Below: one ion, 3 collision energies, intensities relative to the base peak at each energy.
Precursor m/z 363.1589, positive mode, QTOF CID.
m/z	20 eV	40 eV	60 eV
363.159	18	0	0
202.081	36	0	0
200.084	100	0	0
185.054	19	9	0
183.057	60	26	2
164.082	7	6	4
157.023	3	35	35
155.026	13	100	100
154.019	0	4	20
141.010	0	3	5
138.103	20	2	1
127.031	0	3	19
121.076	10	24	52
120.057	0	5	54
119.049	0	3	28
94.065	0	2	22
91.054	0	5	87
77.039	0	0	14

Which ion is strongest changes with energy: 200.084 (C10H15ClNO+) at the low end, 155.026 (C8H8ClO+) at the high end.
ADDUCT: [M+H]+
FRAGMENTS: 200.084 C10H15ClNO+, 183.057 C10H12ClO+, 155.026 C8H8ClO+, 138.103 C7H12N3+, 127.031 C7H8Cl+, 121.076 C7H9N2+, 119.049 C8H7O+, 94.065 C6H8N+
FORMULA: C18H23ClN4O2
SMILES: CCOc1ccc(Cl)cc1CCNC(=O)NC1CCc2[nH]ncc2C1
